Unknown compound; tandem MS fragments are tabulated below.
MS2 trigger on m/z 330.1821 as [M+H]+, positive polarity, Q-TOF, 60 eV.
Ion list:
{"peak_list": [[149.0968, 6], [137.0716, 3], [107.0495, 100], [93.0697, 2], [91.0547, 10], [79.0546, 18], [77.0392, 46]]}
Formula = C18H23N3O3
Rdbe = 9
Smiles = CCCOc1cccc(CNC(=O)Cn2cc3c(n2)CCOC3)c1
Name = N-[(3-propoxyphenyl)methyl]-2-{2H,4H,6H,7H-pyrano[4,3-c]pyrazol-2-yl}acetamide
